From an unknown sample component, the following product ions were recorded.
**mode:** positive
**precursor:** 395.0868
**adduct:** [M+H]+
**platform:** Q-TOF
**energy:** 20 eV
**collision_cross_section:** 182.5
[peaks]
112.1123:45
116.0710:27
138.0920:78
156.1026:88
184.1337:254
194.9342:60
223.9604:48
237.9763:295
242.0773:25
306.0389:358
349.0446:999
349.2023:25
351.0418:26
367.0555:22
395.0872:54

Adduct [M+H]+ -> M = 395.0868 - 1.0073 = 394.0795 Da
A 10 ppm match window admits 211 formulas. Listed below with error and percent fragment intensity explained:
C15H15ClN6O5 +0.7 ppm, 82%
C13H17ClF2N6O2S +1.3 ppm, 95%
C10H20FN2O11P +1.6 ppm, 97%
C12H17F2N6O3PS +1.7 ppm, 95%
C15H23ClN2O4S2 +1.9 ppm, 98%
Most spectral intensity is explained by C15H23ClN2O4S2; it sits at +1.9 ppm with RDBE 5.
Explaining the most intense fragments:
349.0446 C13H18ClN2O3S2+, loss of ethanol (C2H6O)
306.0389 C12H17ClNO2S2+, loss of C3H7NO2
237.9763 C7H9ClNO2S2+, loss of C8H15NO2
194.9342 C5H4ClO2S2+, loss of C10H20N2O2
184.1337 C10H18NO2+, loss of C5H6ClNO2S2
156.1026 C8H14NO2+, loss of C7H10ClNO2S2
138.0920 C8H12NO+, loss of C7H12ClNO3S2
Pieces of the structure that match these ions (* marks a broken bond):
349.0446 *C(=O)N1CCC(C(C)NS(=O)(=O)c2cc(C)c(Cl)s2)CC1
306.0389 *CCC(CC*)C(C)NS(=O)(=O)c1cc(C)c(Cl)s1
237.9763 *C(C)NS(=O)(=O)c1cc(C)c(Cl)s1
194.9342 *S(=O)(=O)c1cc(C)c(Cl)s1
Record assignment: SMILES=CCOC(=O)N1CCC(C(C)NS(=O)(=O)c2cc(C)c(Cl)s2)CC1; formula=C15H23ClN2O4S2
